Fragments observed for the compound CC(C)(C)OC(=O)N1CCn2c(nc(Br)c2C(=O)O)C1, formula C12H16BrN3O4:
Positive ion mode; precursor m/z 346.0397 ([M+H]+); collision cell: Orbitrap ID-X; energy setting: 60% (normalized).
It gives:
mass, I(rel), annotation
44.049, 8, C2H6N+
56.049, 100, C3H6N+
158.955, 16, C4H4BrN2+
172.971, 7, C5H6BrN2+
201.997, 49, C6H9BrN3+
202.945, 7, C5H4BrN2O2+
245.987, 60, C7H9BrN3O2+
289.977, 8, C8H9BrN3O4+
